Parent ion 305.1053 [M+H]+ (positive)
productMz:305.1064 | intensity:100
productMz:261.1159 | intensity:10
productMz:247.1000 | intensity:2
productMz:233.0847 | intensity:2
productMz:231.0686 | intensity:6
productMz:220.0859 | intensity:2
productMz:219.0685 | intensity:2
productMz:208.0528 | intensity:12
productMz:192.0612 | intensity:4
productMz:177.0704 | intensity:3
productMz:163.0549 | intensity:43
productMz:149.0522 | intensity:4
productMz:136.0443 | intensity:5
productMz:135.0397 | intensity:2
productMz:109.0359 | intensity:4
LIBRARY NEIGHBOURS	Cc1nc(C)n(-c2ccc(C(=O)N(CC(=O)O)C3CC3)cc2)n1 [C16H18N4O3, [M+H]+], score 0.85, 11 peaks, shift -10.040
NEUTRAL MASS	304.0972
FORMULA	C14H13FN4O3
FRAGMENTS	261.1159 C13H14FN4O+, 231.0686 C11H8FN4O+, 163.0549 C10H8FO+
SMILES	O=C(O)CN(C(=O)c1ccc(-n2cncn2)c(F)c1)C1CC1
INSTRUMENT	Bruker timsTOF Pro 2
COLLISION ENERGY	stepped 20/40/60 eV
CCS	176.8
